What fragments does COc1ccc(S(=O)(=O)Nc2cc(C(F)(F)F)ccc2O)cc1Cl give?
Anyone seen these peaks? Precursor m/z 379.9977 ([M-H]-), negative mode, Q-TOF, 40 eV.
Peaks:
# >30%
111.0008 [C6H4Cl-] / 204.9735 [C7H6ClO3S-]
# 5-30%
141.0116 [C7H6ClO-]
# <5%
125.9876
